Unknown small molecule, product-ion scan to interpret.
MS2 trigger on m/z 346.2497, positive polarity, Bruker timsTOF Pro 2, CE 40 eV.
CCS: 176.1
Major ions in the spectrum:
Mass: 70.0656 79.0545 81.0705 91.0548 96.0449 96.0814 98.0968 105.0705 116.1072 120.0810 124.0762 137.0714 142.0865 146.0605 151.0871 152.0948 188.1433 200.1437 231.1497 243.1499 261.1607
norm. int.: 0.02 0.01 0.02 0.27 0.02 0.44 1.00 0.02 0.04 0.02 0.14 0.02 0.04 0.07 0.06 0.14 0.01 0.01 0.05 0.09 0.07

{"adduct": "[M+H]+", "formula": "C20H31N3O2", "smiles": "CC1(O)CCCN(C(=O)NCc2ccc(CN3CCCCC3)cc2)C1", "name": "3-hydroxy-3-methyl-N-({4-[(piperidin-1-yl)methyl]phenyl}methyl)piperidine-1-carboxamide"}
